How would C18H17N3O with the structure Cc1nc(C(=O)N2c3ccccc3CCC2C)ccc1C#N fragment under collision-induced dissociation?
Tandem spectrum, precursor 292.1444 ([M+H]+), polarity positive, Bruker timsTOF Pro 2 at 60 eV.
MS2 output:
mz,intensity
77.0386,4
90.0342,85
104.0497,4
115.0548,6
117.0450,100
117.0577,15
130.0658,7
131.0724,6
132.0811,64
206.0766,5
257.0948,4
258.1027,14
Collision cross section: 171.5
